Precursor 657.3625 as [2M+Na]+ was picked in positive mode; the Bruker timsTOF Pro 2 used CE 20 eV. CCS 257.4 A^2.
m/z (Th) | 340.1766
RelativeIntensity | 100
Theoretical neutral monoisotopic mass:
317.1852
Which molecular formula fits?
C16H23N5O2
